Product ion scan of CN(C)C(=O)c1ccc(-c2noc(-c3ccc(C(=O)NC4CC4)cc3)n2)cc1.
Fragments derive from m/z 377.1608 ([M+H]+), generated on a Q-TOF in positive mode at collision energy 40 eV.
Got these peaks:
| m/z | relative abundance |
| ----- | ----- |
| 72.045 | 6 |
| 104.026 | 4 |
| 132.021 | 3 |
| 146.025 | 20 |
| 160.076 | 3 |
| 188.072 | 3 |
| 191.082 | 4 |
| 192.069 | 2 |
| 220.064 | 4 |
| 248.059 | 93 |
| 332.105 | 100 |
| 377.163 | 6 |
Ion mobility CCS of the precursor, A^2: 206.7
